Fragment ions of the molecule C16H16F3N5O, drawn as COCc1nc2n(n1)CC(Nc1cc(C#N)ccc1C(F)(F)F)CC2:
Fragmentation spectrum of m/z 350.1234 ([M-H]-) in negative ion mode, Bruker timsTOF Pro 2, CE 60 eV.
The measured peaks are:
mz:94.0403 ab:0.08
mz:108.0567 ab:0.05
mz:118.0093 ab:0.12
mz:125.0142 ab:0.37
mz:126.0668 ab:0.33
mz:145.0208 ab:0.27
mz:150.0166 ab:0.45
mz:151.0282 ab:0.06
mz:159.0362 ab:0.17
mz:165.0272 ab:0.09
mz:165.0418 ab:0.07
mz:165.0463 ab:0.21
mz:170.0243 ab:0.61
mz:185.0320 ab:0.23
mz:185.0504 ab:0.46
mz:190.0403 ab:0.20
mz:191.0636 ab:0.07
mz:209.0322 ab:0.10
mz:210.0481 ab:1.00
Collision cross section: 180.0
